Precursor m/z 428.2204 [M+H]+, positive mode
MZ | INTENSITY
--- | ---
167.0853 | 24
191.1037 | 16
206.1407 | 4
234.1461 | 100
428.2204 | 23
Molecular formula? C24H25N7O. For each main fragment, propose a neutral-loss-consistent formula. 234.1461 C10H16N7+; 191.1037 C8H11N6+; 167.0853 C13H11+. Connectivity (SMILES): CCn1nnc2c(N3CCN(C(=O)Cc4ccc(-c5ccccc5)cc4)CC3)ncnc21. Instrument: Orbitrap ID-X. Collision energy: 30% (normalized).
